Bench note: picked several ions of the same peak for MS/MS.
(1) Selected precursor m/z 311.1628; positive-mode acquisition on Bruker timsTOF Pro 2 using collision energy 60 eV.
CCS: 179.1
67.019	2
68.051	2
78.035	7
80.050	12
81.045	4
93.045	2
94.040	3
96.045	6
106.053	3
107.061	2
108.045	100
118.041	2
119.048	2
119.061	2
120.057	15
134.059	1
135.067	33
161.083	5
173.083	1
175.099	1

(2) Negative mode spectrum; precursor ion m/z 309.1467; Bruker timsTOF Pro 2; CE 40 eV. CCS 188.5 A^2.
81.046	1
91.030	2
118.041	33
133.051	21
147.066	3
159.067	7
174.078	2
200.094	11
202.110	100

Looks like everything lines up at 310.1555 from 311.1628 as [M+H]+, 310.1540 from 309.1467 as [M-H]- neutral.
- Give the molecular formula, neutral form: C16H18N6O
- Fragment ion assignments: from the [M+H]+ precursor, 135.067 C6H7N4+, 120.057 C6H6N3+, 108.045 C6H6NO+, 80.050 C5H6N+, 78.035 C5H4N+
- Any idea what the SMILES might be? Cc1[nH]ccc1C(=O)N1CCC(Nc2ccc3nccn3n2)C1
